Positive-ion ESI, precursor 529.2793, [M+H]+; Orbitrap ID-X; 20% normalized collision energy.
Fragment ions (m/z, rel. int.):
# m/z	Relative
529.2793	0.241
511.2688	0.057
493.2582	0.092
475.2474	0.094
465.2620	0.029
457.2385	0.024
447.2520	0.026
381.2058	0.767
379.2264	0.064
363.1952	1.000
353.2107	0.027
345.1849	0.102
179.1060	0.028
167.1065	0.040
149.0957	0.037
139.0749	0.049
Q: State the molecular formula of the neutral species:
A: C30H40O8
Q: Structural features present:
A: carboxylic acid, ketone, alcohol, steroid-type tetracycle
Q: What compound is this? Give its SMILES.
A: CC(CC(=O)CC(C)C1CC(=O)C2(C)C3=C(C(=O)C(O)C12C)C1(C)CCC(=O)C(C)(C)C1CC3=O)C(=O)O
Q: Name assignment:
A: Deacetyl ganoderic acid F
